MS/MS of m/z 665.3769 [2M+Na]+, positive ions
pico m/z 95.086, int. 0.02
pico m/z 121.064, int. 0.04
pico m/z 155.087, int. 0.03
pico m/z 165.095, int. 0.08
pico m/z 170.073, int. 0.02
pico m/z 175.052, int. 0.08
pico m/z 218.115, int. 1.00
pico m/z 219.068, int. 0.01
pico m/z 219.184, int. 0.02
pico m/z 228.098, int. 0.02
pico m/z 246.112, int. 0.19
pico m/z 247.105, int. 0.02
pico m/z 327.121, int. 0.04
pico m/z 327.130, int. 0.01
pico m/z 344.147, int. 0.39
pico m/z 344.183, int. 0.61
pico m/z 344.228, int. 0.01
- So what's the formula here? C18H27NO4
- Note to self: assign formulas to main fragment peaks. 344.183 C18H27NNaO4+; 246.112 C14H16NO3+; 218.115 C11H17NNaO2+
- Which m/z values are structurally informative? 121.064 = methoxybenzyl
- Which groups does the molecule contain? amide; alcohol; methoxy; benzene ring
- Putative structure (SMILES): C1CCCCC1(O)C(=O)N(C)Cc1cc(OC)c(OC)cc1C
- MS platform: Bruker timsTOF Pro 2
- Energy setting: 60 eV
- Collision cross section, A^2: 249.2
